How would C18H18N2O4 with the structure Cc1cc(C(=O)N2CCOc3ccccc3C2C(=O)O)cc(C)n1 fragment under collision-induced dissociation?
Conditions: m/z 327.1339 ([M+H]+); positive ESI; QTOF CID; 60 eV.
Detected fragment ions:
strong (>30%): 107.0736 [C7H9N+]
medium (5-30%): 106.0656 [C7H8N+] 121.0894 [C8H11N+] 122.0968 [C8H12N+] 136.0766 [C8H10NO+] 149.1078 [C9H13N2+] 148.0763 [C9H10NO+] 152.0718 [C8H10NO2+]
weak (<5%): 92.0498 [C6H6N+] 77.0386 [C6H5+] 134.0969 [C9H12N+] 146.0607 [C9H8NO+] 124.0761 93.0577 [C6H7N+] 133.0774 [C8H9N2+] 224.1088 147.0925 [C9H11N2+] 120.0810 [C8H10N+] 79.0543 [C6H7+] 134.0610 [C8H8NO+]
Ion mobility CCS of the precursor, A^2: 180.3
